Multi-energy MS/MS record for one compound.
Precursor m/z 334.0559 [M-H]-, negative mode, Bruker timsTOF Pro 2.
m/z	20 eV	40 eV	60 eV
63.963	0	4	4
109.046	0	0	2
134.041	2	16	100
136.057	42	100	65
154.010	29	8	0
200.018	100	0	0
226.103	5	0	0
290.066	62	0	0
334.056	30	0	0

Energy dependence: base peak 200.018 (C8H7FNO2S-) at low CE -> 134.041 (C8H5FN-) at high CE.
Question: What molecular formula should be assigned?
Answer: C16H14FNO4S
Question: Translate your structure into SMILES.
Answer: Cc1ccc(S(=O)(=O)N2CCc3ccc(F)cc32)cc1C(=O)O
Question: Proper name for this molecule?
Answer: 5-[(6-fluoro-2,3-dihydro-1H-indol-1-yl)sulfonyl]-2-methylbenzoic acid
